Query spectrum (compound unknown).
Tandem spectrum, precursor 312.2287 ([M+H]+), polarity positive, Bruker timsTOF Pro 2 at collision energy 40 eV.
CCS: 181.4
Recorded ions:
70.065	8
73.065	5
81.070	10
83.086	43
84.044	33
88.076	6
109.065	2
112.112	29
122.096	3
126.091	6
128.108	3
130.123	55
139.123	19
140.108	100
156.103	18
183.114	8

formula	C16H29N3O3
smiles	CCC1CN(C(=O)NC2CCC(C(=O)NC)CC2)CC(C)O1
